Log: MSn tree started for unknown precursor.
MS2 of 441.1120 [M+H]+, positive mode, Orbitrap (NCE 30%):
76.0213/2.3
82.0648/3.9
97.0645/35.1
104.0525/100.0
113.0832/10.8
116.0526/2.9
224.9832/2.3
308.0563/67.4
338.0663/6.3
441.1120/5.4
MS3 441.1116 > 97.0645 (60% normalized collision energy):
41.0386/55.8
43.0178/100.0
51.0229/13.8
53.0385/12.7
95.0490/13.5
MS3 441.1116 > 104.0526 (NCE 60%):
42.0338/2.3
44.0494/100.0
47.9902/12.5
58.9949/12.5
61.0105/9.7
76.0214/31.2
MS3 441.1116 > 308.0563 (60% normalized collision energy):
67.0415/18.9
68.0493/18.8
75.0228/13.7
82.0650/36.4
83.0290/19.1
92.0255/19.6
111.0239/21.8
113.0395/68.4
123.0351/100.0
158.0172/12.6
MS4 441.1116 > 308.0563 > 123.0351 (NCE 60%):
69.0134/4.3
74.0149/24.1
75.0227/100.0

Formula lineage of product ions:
C17H24F3N2O4S2+ -(C11H15F3N2O3S2)-> C6H9O+
C17H24F3N2O4S2+ -(C13H14F3NO4S)-> C4H10NS+
C17H24F3N2O4S2+ -(C5H11NOS)-> C12H13F3NO3S+
Formula	C17H23F3N2O4S2
Smiles	O=S(=O)(NCC1(N2CCSCC2)CCOCC1)c1ccccc1OC(F)(F)F
